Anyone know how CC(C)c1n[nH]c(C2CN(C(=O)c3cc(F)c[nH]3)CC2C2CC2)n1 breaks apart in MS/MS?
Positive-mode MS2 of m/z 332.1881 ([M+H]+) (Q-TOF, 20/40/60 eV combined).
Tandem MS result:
w (≤ 5 %) | 125.096 178.134 [C10H16N3+]
m (5–30 %) | 110.097 [C7H12N+] 112.020 [C5H3FNO+] 112.087 [C5H10N3+] 138.103 150.103 162.103 176.119 190.135 204.151 218.130 [C12H16N3O+]
s (> 30 %) | 192.151 221.177 247.157 [C13H19N4O+] 332.190 [C17H23FN5O+]
Ion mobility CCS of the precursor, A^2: 180.1
